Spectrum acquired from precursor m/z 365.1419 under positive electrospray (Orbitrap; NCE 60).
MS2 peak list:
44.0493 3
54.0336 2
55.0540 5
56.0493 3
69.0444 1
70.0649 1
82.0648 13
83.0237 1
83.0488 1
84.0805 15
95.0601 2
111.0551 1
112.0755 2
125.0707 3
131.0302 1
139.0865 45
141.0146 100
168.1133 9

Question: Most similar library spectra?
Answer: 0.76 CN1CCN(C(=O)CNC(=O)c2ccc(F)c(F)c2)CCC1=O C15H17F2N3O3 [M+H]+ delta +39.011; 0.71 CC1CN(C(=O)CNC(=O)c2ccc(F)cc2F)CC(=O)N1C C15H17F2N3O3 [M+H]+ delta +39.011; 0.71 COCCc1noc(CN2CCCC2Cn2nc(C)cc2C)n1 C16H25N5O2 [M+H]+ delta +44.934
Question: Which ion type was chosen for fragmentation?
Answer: [M+H]+
Question: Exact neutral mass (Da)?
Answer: 364.1347
Question: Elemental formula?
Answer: C17H18F2N4O3
Question: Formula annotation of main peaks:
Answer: 168.1133 C8H14N3O+; 141.0146 C7H3F2O+; 139.0865 C7H11N2O+; 84.0805 C5H10N+; 82.0648 C5H8N+
Question: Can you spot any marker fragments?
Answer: 84.0805 = tetrahydropyridinium (piperidine type)
Question: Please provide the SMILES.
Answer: Cc1noc(C2CCCN(C(=O)CNC(=O)c3ccc(F)c(F)c3)C2)n1
